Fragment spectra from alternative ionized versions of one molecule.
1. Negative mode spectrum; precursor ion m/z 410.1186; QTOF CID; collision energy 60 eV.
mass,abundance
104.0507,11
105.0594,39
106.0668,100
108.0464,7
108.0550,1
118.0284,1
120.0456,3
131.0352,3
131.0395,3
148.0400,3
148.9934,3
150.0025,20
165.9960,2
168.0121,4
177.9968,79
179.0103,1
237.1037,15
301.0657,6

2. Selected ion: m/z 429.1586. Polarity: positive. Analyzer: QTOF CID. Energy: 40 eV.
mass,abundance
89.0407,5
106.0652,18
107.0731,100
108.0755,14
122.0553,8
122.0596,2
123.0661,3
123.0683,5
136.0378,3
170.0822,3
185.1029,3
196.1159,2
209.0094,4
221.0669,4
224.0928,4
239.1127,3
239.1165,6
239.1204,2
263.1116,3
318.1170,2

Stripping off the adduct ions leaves 411.1259 from 410.1186 as [M-H]-, 411.1248 from 429.1586 as [M+NH4]+.
1. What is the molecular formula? C21H21N3O4S
2. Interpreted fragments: from the [M-H]- precursor, 177.9968 C8H4NO2S-; 150.0025 C7H4NOS-; 106.0668 C7H8N-; 105.0594 C7H7N-; 104.0507 C7H6N-
3. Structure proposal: c1(S(=O)(=O)Nc2cccc(C)c2)cc(NC(=O)c2cc(C3CC3)on2)ccc1C
